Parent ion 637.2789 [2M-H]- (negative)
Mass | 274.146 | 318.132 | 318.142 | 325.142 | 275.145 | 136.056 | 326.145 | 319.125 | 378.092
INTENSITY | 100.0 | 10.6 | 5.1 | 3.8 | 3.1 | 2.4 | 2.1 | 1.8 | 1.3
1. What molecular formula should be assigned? C15H18FN5O2
2. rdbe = 9
3. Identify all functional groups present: carboxylic acid, tertiary amine, benzene ring, piperazine, aryl fluoride
4. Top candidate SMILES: Cn1cnnc1N1CCN(C(C(=O)O)c2ccccc2F)CC1
5. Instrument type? Bruker timsTOF Pro 2
6. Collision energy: 20 eV
7. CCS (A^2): 262.3
